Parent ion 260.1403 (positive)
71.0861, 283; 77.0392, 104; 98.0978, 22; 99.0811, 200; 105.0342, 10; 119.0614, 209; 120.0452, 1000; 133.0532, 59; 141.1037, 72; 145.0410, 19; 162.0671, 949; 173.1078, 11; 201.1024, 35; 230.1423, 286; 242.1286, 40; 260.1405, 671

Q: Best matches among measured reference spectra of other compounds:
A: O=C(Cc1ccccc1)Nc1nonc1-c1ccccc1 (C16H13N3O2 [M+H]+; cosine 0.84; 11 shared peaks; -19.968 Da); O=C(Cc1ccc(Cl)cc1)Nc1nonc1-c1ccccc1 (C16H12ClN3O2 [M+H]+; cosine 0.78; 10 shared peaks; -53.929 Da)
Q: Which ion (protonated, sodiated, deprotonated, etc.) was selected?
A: [M+H]+
Q: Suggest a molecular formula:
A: C14H17N3O2
Q: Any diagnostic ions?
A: 77.0392 = phenyl
Q: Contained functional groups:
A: amide, benzene ring
Q: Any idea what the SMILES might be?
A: CCC(CC)C(=O)Nc1nonc1-c1ccccc1
Q: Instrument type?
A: Bruker timsTOF Pro 2
Q: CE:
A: 20 eV
